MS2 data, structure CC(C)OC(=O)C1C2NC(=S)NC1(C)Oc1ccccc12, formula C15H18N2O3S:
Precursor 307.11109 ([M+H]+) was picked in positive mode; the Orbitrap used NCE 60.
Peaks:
<peaks>
(189.05446, 1000) C11H9O3+
(188.07040, 55) C11H10NO2+
(171.04390, 903) C11H7O2+
(146.05951, 41) C9H8NO+
(145.06453, 735) C10H9O+
(143.04884, 181) C10H7O+
(115.05405, 74) C9H7+
</peaks>
